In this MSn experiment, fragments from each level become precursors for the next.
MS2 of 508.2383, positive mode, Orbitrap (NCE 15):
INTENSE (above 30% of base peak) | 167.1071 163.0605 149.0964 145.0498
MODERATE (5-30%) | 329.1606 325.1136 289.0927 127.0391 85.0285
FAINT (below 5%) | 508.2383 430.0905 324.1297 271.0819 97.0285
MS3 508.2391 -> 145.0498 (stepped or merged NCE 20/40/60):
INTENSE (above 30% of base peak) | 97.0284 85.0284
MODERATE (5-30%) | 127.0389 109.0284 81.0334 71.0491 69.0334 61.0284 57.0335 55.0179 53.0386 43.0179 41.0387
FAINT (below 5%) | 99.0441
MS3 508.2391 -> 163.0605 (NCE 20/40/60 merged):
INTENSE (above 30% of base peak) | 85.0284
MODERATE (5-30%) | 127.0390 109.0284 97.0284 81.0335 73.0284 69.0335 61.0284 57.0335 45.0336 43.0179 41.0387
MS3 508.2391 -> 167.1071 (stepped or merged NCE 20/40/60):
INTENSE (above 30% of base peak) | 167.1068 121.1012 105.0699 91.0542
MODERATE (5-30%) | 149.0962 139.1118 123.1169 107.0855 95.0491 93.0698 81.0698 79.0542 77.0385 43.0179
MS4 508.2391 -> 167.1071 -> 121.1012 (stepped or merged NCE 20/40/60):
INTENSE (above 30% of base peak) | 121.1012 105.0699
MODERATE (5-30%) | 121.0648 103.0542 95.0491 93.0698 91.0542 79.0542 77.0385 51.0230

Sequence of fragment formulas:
C22H38NO12+ -(C16H29NO8)-> C6H9O4+
C22H38NO12+ -(C16H27NO7)-> C6H11O5+
C22H38NO12+ -(C12H23NO10)-> C10H15O2+ -(CH2O2)-> C9H13+
What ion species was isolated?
[M+NH4]+
Elemental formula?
C22H34O12
Anyone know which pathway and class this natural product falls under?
Terpenoids / Monoterpenoids / Secoiridoid monoterpenoids
Structure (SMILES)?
C1C=CC(C)=C(C(=O)OC2OC(COC3OC(CO)C(O)C(O)C3O)C(O)C(O)C2O)C1(C)C
What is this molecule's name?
jasminoside R
Has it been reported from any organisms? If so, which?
Gardenia jasminoides
